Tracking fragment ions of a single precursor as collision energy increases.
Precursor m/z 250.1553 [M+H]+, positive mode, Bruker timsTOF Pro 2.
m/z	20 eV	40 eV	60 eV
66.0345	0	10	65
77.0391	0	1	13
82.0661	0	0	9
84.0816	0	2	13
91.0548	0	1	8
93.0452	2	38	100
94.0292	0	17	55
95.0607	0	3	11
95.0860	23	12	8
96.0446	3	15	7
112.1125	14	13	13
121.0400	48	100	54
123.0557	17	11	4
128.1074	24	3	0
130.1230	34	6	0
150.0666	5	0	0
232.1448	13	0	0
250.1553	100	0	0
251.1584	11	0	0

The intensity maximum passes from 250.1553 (C13H20N3O2+) at low energy to 93.0452 (C5H5N2+) at high energy.
FORMULA: C13H19N3O2
SMILES: CCC1(CO)CCCN1C(=O)c1cncnc1C
